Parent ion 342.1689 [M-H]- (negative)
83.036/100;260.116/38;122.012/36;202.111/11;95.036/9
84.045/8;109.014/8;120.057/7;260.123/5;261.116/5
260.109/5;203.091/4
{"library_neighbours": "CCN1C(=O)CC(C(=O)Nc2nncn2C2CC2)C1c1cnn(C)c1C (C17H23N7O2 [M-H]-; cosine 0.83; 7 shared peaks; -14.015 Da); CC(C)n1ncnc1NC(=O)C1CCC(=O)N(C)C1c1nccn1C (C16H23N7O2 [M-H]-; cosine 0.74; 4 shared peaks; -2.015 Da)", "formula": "C16H21N7O2", "precursor_ion": "C16H20N7O2-", "smiles": "Cc1c(C2C(C(=O)Nc3nncn3C3CC3)CC(=O)N2C)cnn1C", "instrument": "Bruker timsTOF Pro 2", "collision_energy": "60 eV", "ccs": "184.3"}
